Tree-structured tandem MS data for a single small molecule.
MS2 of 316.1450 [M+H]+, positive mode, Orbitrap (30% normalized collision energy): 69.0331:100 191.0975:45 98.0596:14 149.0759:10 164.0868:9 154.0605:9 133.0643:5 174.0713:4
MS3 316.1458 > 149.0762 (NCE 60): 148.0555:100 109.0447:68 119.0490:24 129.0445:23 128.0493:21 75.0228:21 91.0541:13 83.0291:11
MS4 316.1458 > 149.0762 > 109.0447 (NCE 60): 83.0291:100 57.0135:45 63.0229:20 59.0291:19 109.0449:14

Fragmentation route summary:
C17H19FN3O2+ -(C7H9N3O2)-> C10H10F+ -(C3H4)-> C7H6F+
1. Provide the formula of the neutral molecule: C17H18FN3O2
2. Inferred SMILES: Cc1ccc(F)cc1C1(c2noc(CNC(=O)C3CC3)n2)CC1
3. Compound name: N-({3-[1-(5-fluoro-2-methylphenyl)cyclopropyl]-1,2,4-oxadiazol-5-yl}methyl)cyclopropanecarboxamide
